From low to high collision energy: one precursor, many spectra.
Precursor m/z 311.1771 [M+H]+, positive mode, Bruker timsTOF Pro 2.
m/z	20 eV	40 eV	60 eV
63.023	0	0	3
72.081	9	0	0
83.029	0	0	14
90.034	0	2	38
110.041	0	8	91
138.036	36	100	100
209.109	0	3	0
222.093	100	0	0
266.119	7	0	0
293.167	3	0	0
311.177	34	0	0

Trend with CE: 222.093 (C12H13FNO2+) dominant early, 138.036 (C7H5FNO+) dominant late.
- Can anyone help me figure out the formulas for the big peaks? 222.093 C12H13FNO2+; 138.036 C7H5FNO+; 110.041 C6H5FN+; 90.034 C6H4N+
- Identify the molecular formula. C16H23FN2O3
- Give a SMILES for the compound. CCN(CCO)C(=O)c1ccc(NC(=O)CC(C)C)c(F)c1
